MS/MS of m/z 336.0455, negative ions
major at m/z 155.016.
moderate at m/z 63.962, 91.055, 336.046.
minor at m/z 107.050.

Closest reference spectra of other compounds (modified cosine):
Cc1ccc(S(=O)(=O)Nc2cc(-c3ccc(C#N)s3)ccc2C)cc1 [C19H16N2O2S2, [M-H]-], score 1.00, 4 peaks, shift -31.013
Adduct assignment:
[M-H]-
What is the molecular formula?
C16H16ClNO3S
Label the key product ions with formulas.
91.055 C7H7-, 63.962 O2S-
What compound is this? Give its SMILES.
Cc1ccc(S(=O)(=O)CCC(=O)Nc2ccc(Cl)cc2)cc1
Instrument:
Orbitrap ID-X
CE:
stepped or merged NCE 20/30/60
